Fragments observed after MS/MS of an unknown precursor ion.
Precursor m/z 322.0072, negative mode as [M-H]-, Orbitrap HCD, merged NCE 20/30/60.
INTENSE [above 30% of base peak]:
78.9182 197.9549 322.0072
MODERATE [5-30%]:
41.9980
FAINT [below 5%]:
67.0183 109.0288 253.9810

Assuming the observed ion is [M-H]-, M is 322.0072 + 1.0073 = 323.0145 Da.
Elemental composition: C14H14BrNO3, -3.8 ppm, RDBE 8.
Taking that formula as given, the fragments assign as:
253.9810 C10H9BrNO2-, loss of C4H4O
197.9549 C7H5BrNO-, loss of C7H8O2
109.0288 C6H5O2-, loss of C8H8BrNO
78.9182 Br-, loss of C14H13NO3; bromide
67.0183 C4H3O-, loss of C10H10BrNO2
41.9980 CNO-, loss of C13H13BrO2; cyanate
Each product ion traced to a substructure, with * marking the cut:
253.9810 *C(O)CCNC(=O)c1cccc(Br)c1
197.9549 *NC(=O)c1cccc(Br)c1
109.0288 *CC(O)c1ccoc1
67.0183 *c1ccoc1
The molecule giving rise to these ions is O=C(NCCC(O)c1ccoc1)c1cccc(Br)c1 (C14H14BrNO3).
